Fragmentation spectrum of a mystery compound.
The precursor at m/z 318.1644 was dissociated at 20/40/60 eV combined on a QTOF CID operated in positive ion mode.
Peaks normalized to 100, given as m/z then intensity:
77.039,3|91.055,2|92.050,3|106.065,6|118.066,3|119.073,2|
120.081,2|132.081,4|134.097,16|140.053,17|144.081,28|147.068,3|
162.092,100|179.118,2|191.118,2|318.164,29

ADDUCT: [M+H]+
NEUTRAL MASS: 317.1562
PRECURSOR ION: C17H24N3OS+
FRAGMENTS: 162.092 C10H12NO+, 144.081 C10H10N+, 140.053 C7H10NS+, 134.097 C9H12N+, 132.081 C9H10N+
FORMULA: C17H23N3OS
RDBE: 8
GROUPS: amide; pyridine; thiazole
SMILES: CCc1cnc(CCNC(=O)c2ccc(C)nc2C(C)C)s1
NAME: N-[2-(5-ethyl-1,3-thiazol-2-yl)ethyl]-6-methyl-2-(propan-2-yl)pyridine-3-carboxamide
